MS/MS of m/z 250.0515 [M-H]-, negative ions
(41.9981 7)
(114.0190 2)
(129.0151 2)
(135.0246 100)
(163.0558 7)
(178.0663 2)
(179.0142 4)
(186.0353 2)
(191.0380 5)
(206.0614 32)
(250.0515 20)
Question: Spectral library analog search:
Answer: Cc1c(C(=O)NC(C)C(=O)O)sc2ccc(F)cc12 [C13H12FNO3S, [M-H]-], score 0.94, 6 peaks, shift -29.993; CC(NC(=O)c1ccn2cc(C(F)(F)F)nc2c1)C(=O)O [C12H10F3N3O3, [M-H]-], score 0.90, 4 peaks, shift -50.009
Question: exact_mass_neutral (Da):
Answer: 251.0594
Question: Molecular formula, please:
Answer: C12H10FNO4
Question: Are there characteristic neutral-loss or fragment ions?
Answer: 41.9981 = cyanate
Question: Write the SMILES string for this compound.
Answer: CC(NC(=O)c1cc2cc(F)ccc2o1)C(=O)O
Question: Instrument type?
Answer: Orbitrap ID-X
Question: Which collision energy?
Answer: NCE 20%
